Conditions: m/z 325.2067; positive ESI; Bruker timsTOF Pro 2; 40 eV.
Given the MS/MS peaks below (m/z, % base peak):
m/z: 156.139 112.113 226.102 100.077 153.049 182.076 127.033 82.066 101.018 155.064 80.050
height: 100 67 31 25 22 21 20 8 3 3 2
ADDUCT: [M+H]+
NEUTRAL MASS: 324.1984
PRECURSOR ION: C16H29N4OS+
FORMULA: C16H28N4OS
RDBE: 5
GROUPS: alcohol; tertiary amine; piperidine; piperazine; thiazole
NAME: 1-(4-methylpiperidin-1-yl)-3-[4-(1,3-thiazol-2-yl)piperazin-1-yl]propan-2-ol
SMILES: CC1CCN(CC(O)CN2CCN(c3nccs3)CC2)CC1
